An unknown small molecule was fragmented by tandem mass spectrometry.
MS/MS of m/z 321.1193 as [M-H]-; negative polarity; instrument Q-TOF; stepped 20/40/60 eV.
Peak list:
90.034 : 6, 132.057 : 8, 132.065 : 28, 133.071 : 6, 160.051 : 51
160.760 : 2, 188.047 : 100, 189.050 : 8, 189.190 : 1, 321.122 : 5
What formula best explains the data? C14H18N4O5. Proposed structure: COCCN(CC(=O)O)C(=O)Cc1c(C)[nH]c2ccnn2c1=O.
